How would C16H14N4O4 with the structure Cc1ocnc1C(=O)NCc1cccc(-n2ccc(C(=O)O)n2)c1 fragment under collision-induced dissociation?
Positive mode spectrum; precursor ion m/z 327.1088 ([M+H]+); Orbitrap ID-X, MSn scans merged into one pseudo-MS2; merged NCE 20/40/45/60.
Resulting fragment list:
{201.0658:100, 89.0385:33, 155.0603:24, 327.1089:22, 130.0651:17, 183.0554:13, 128.0494:10, 128.0342:9}
